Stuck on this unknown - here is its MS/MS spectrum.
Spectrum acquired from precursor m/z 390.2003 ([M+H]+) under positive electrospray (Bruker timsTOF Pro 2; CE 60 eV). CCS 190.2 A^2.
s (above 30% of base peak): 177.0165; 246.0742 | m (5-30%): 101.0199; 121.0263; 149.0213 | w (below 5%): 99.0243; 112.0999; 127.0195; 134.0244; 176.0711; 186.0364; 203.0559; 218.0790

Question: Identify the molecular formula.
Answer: C18H26F3N3O3
Question: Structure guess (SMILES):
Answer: CCN(CC)C(=O)CN1CCCN(C(=O)c2cc(C)oc2C(F)(F)F)CC1
